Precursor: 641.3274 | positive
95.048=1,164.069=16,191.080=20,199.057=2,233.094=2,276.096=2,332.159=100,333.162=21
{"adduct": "[2M+Na]+", "formula": "C15H23N3O4", "rdbe": "6", "smiles": "C(C)(C)(C)n1cc(C(=O)N2CC(OC)CC2CC(=O)O)cn1", "instrument": "Bruker timsTOF Pro 2", "collision_energy": "60 eV", "ccs": "253.0"}
